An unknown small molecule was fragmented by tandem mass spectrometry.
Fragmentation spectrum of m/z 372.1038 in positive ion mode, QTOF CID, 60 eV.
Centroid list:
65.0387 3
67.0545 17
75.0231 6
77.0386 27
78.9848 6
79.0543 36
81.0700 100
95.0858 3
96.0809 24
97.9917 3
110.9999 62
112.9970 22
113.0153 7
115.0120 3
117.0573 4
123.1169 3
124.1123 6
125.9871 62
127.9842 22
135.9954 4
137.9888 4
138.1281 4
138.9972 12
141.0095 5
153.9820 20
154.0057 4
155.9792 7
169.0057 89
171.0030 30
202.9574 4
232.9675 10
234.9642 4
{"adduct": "[M+H]+", "neutral_mass": "371.0958", "fragments": "169.0057 C8H6ClO2+; 110.9999 C6H4Cl+; 81.0700 C6H9+; 79.0543 C6H7+; 77.0386 C6H5+", "formula": "C17H22ClNO4S", "rdbe": "7", "smiles": "COC(=O)c1ccc(Cl)cc1S(=O)(=O)N1C(C)CC2CCCCC21"}
